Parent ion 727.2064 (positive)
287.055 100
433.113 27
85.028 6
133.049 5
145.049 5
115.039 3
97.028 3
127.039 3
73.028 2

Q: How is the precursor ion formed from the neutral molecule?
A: [M+H]+
Q: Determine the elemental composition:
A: C32H38O19
Q: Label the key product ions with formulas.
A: 433.113 C21H21O10+, 287.055 C15H11O6+, 85.028 C4H5O2+
Q: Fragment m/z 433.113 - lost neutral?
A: C11H18O9
Q: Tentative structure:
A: C1(O)C(Oc2cc(O)c3c(=O)c(OC4OC(CO)C(OC5OC(CO)C(O)C(O)C5O)C4O)c(-c4ccc(O)cc4)oc3c2)OC(C)C(O)C1O
Q: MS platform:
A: Orbitrap ID-X
Q: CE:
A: 20% (normalized)
